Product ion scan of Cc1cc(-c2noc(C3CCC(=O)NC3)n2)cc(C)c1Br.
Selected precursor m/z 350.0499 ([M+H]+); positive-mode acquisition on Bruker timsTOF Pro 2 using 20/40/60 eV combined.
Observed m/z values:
strong [over 30%] at m/z 98.0604 126.0552.
medium [5 to 30%] at m/z 350.0501 70.0657 225.0024 104.0623.
weak [up to 5%] at m/z 214.1096 242.1046 108.0448 227.1195 182.9817 103.0544.
